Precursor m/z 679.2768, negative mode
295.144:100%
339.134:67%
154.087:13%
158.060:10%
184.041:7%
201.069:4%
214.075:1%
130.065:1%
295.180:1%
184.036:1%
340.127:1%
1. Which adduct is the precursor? [2M-H]-
2. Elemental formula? C19H20N2O4
3. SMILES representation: Cc1c(C(=O)N2CC3CCCC3(C(=O)O)C2)c(O)nc2ccccc12
4. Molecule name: (3aS,6aR)-2-(2-hydroxy-4-methylquinoline-3-carbonyl)-octahydrocyclopenta[c]pyrrole-3a-carboxylic acid
5. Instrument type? Bruker timsTOF Pro 2
6. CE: 60 eV
7. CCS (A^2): 235.0
